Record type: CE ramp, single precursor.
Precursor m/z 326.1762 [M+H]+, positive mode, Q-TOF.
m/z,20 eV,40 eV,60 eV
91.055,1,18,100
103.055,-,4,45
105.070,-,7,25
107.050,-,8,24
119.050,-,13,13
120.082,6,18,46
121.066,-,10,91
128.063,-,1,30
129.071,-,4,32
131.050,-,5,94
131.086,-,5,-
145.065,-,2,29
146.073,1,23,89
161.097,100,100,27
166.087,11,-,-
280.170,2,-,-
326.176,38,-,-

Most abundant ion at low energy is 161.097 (C11H13O+); at high energy it is 91.055 (C7H7+).
1. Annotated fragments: 166.087 C9H12NO2+; 161.097 C11H13O+; 146.073 C10H10O+; 145.065 C10H9O+; 131.050 C9H7O+; 129.071 C10H9+; 128.063 C10H8+; 121.066 C8H9O+
2. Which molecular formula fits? C20H23NO3
3. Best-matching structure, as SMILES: COc1cccc2c1CCC(NC(Cc1ccccc1)C(=O)O)C2
4. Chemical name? (2R)-2-[(5-methoxy-1,2,3,4-tetrahydronaphthalen-2-yl)amino]-3-phenylpropanoic acid
